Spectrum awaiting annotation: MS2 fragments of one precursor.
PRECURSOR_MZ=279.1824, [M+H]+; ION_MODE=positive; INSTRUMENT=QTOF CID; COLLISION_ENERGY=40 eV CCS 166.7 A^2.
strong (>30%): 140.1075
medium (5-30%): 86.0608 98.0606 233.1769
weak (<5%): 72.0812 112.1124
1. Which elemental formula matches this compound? C14H22N4O2
2. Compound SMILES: Cc1cc(NC(=O)C(C(C)C)N2CCCC2=O)nn1C
